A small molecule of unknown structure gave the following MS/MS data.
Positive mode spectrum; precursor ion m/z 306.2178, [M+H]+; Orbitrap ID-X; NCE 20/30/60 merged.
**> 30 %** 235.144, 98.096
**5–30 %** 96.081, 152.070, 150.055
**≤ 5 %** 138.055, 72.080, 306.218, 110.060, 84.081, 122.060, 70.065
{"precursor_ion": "C17H28N3O2+", "neutral_losses": "C4H9N (pyrrolidine) to 235.144", "formula": "C17H27N3O2", "name": "3-hydroxy-1-methyl-6-(piperidin-1-ylmethyl)-2-(pyrrolidin-1-ylmethyl)pyridin-4(1H)-one", "smiles": "Cn1c(CN2CCCCC2)cc(=O)c(O)c1CN1CCCC1"}
